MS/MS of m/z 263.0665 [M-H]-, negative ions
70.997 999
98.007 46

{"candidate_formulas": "C13H13FN2OS (+1.9 ppm), C13H8N6O (-8.3 ppm), C10H17O6P (-9.5 ppm); 31 CHNOPSFCl formulas within 10 ppm", "formula": "C13H13FN2OS", "groups": "amide, benzene ring, thiazole, aryl fluoride", "smiles": "Cc1ncsc1C(=O)NC(C)c1ccc(F)cc1", "instrument": "Bruker timsTOF Pro 2", "collision_energy": "60 eV"}
